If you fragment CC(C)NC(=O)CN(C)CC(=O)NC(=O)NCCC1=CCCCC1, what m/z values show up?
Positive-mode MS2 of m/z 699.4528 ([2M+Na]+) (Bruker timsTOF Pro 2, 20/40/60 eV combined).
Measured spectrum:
ABUNDANT (30-100%): 236.1009 361.2213
LESS ABUNDANT (5-30%): 143.1182 165.0998
LOW ABUNDANCE (0-5%): 124.0374 210.1212 699.4560
Collision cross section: 273.2
